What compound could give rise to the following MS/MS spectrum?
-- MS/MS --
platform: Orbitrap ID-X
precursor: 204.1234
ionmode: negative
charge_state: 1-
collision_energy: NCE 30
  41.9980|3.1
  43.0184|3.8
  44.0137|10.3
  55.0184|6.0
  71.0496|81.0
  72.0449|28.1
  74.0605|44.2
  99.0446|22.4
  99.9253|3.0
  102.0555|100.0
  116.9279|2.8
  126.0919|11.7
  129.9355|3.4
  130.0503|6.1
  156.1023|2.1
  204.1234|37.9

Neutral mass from [M-H]-: 204.1234 + 1.0073 = 205.1307 Da.
The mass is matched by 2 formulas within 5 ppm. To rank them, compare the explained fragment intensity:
C9H19NO4 -3.6 ppm, 97%
C10H20FNS +3.1 ppm, 0%
Evidence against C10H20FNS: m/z 102.0555 is matched only by C4H8NO2- from C9H19NO4.
The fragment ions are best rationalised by C9H19NO4 (delta -3.6 ppm, RDBE 1).
What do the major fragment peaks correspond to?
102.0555 C4H8NO2-, loss of C5H10O2
99.0446 C5H7O2-, loss of C4H11NO2
74.0605 C3H8NO-, loss of C6H10O3
72.0449 C3H6NO-, loss of C6H12O3
71.0496 C4H7O-, loss of C5H11NO3
Rough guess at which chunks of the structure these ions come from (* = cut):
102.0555 *C(=O)NCCCO
99.0446 *C(=O)C(O)C(*)(C)C
74.0605 *NCCCO
72.0449 *NCCCO
Annotation: CC(C)(CO)C(O)C(=O)NCCCO, C9H19NO4
